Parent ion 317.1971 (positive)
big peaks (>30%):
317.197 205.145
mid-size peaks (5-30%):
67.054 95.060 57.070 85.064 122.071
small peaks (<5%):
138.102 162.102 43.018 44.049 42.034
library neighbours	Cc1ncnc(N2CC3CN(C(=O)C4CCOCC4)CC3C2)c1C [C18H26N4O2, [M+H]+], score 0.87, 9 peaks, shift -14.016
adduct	[M+H]+
neutral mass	316.1899
formula	C17H24N4O2
fragments	205.145 C11H17N4+; 162.102 C9H12N3+; 138.102 C7H12N3+; 122.071 C6H8N3+; 95.060 C5H7N2+; 85.064 C5H9O+; 67.054 C5H7+; 57.070 C4H9+
diagnostic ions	57.070 = butyl cation
smiles	C1COCCC1C(=O)N1CC2CN(c3ccc(C)nn3)CC2C1
instrument	Orbitrap ID-X, MSn scans merged into one pseudo-MS2
collision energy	NCE 20/40/45/60 merged
